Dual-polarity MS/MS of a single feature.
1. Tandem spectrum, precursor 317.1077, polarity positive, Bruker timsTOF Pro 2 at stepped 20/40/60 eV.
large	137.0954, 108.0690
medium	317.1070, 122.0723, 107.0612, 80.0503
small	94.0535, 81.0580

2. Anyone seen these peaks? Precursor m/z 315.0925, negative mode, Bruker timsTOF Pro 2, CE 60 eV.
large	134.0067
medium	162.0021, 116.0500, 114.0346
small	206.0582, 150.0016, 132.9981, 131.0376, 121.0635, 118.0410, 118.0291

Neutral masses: 316.1004 from 317.1077 as [M+H]+, 316.0998 from 315.0925 as [M-H]-.
FORMULA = C15H16N4O2S
FRAGMENTS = from the [M+H]+ precursor, 122.0723 C6H8N3+, 108.0690 C6H8N2+, 107.0612 C6H7N2+, 80.0503 C5H6N+
SMILES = Cc1ccc(C#N)cc1S(=O)(=O)Nc1cccnc1N(C)C
